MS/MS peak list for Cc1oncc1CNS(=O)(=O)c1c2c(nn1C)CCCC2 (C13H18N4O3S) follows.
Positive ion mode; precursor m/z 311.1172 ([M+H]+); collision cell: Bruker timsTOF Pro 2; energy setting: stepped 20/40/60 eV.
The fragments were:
94.066 2
95.062 9 C5H7N2+
96.045 2 C5H6NO+
107.062 3 C6H7N2+
108.069 27 C6H8N2+
121.077 33 C7H9N2+
135.092 8 C8H11N2+
136.100 11 C8H12N2+
137.108 28 C8H13N2+
174.034 7
216.081 100 C8H14N3O2S+
311.118 73 C13H19N4O3S+
CCS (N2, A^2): 162.4
